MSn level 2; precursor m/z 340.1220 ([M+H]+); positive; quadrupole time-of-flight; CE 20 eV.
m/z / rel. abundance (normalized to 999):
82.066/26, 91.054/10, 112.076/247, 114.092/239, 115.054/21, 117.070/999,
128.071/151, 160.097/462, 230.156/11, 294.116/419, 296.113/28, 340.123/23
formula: C16H21NO5S
smiles: COC1(C(=O)O)CCCN(S(=O)(=O)C2Cc3ccccc3C2)C1
